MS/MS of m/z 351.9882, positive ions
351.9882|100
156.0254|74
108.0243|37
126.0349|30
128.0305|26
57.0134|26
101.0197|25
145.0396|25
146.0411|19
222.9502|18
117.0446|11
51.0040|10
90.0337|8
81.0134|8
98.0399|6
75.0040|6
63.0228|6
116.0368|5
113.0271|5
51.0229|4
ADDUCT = [M+H]+
FORMULA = C14H8BrF2N3O
GROUPS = ketone; aniline nitrogen; benzene ring; pyridine; aryl fluoride; aryl bromide
SMILES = Nc1ccc(F)c(C(=O)c2c[nH]c3ncc(Br)cc23)c1F
INSTRUMENT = Orbitrap ID-X, MSn scans merged into one pseudo-MS2
COLLISION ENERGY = stepped or merged NCE 20/40/45/60
